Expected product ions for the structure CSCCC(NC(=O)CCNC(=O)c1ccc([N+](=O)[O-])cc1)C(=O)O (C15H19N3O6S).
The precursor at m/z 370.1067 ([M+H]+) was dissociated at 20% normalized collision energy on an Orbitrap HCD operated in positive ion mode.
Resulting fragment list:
+++ >30%: 150.0585 [C5H12NO2S+] 104.0529 [C4H10NS+] 221.0560 [C10H9N2O4+]
++ 5-30%: 133.0320 [C5H9O2S+] 56.0495 [C3H6N+] 179.0456 [C8H7N2O3+]
+ <5%: 219.1046 156.0658 [C7H10NO3+]
